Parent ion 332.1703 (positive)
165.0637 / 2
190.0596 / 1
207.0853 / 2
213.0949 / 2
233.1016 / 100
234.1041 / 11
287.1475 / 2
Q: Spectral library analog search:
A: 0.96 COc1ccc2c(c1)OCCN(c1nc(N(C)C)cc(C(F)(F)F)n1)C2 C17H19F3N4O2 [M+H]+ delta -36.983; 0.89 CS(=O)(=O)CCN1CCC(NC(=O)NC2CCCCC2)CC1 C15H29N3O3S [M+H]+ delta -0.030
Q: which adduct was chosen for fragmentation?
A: [M+H]+
Q: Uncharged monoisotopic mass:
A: 331.1620
Q: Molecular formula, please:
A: C14H20F3N5O
Q: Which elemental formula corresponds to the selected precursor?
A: C14H21F3N5O+
Q: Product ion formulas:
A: 233.1016 C9H12F3N4+
Q: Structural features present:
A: lactam, piperazine, pyrimidine, trifluoromethyl
Q: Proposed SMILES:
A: CCCC1C(=O)NCCN1c1nc(N(C)C)cc(C(F)(F)F)n1
Q: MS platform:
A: Bruker timsTOF Pro 2
Q: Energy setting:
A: 40 eV
Q: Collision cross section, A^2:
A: 174.3
